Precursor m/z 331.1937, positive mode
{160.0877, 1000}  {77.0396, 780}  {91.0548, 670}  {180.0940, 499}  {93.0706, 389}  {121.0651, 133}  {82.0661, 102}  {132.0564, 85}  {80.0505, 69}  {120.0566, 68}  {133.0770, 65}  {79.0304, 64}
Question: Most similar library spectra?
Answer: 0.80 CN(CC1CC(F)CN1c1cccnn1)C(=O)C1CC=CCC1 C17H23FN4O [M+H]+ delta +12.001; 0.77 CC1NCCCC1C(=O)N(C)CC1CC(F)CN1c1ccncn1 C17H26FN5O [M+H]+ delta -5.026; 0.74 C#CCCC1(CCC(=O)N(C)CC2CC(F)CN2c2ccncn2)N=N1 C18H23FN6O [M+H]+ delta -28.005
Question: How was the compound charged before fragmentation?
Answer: [M+H]+
Question: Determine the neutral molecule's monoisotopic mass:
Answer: 330.1856
Question: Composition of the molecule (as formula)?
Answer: C18H23FN4O
Question: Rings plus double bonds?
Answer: 9
Question: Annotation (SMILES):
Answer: CN(Cc1ccc(CO)cc1)CC1CC(F)CN1c1ccncn1
Question: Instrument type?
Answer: Bruker timsTOF Pro 2
Question: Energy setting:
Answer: 60 eV
Question: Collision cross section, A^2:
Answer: 171.7
